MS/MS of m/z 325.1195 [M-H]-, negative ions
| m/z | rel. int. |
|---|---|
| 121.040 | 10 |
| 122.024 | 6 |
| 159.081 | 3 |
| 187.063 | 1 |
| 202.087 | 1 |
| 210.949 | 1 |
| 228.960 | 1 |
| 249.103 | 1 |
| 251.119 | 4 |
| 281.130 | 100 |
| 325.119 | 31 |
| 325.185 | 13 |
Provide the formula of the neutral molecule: C18H18N2O4
Annotate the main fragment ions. 281.130 C17H17N2O2-; 251.119 C16H15N2O-; 122.024 C6H4NO2-; 121.040 C6H5N2O-
From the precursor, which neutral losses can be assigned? CO2 (carbon dioxide) to 281.130
SMILES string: COc1ccc(C(NC(=O)c2cc(C(=O)O)ccn2)C2CC2)cc1
Which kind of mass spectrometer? Orbitrap ID-X
Energy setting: NCE 20
